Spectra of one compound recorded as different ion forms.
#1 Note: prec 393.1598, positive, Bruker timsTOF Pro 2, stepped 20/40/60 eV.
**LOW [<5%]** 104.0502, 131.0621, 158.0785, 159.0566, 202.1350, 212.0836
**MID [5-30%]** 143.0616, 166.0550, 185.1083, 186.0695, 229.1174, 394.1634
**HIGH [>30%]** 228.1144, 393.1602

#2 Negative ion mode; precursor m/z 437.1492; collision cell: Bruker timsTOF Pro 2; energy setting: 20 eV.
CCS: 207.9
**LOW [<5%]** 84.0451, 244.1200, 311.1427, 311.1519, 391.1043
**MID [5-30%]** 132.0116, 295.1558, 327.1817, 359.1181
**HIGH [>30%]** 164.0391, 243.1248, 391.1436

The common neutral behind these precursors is 392.1525 from 393.1598 as [M+H]+; 392.1510 from 437.1492 as [M+HCOO]-.
1. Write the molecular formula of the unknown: C18H24N4O4S
2. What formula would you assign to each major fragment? from the [M+H]+ precursor, 228.1144 C13H14N3O+, 202.1350 C12H16N3+, 185.1083 C12H13N2+, 166.0550 C5H12NO3S+, 143.0616 C9H7N2+
3. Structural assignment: COC1CS(=O)(=O)CC1NC(=O)Nc1cnn(-c2ccccc2)c1C(C)C
4. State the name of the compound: 3-(4-methoxy-1,1-dioxo-1lambda6-thiolan-3-yl)-1-[1-phenyl-5-(propan-2-yl)-1H-pyrazol-4-yl]urea
